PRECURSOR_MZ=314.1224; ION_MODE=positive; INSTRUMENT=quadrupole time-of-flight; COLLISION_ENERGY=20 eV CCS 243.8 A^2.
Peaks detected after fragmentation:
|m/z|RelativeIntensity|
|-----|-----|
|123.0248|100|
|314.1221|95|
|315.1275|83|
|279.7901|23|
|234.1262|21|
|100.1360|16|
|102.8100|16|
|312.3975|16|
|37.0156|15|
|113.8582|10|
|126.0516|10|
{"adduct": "[M+H]+", "neutral_mass": "313.1148", "precursor_ion": "C15H21FNO3S+", "fragments": "123.0248 C7H4FO+", "formula": "C15H20FNO3S", "rdbe": "6", "groups": "amide, sulfone, benzene ring, aryl fluoride", "smiles": "CN(C(=O)c1cccc(F)c1)C1CCCCC1S(C)(=O)=O", "name": "3-fluoro-N-(2-methanesulfonylcyclohexyl)-N-methylbenzamide"}
